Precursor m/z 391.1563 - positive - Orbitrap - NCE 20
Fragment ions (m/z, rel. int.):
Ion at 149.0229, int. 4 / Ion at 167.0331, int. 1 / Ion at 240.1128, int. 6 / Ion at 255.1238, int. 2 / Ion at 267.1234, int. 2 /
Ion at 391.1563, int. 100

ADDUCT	[M+H]+
NEUTRAL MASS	390.1492
PRECURSOR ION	C22H20FN4O2+
FORMULA	C22H19FN4O2
RDBE	15
GROUPS	ketone; benzene ring; pyrazole; aryl fluoride
SMILES	Cc1ccc(-n2nc3c(=O)n(CC(=O)c4ccc(F)cc4)nc(C)c3c2C)cc1
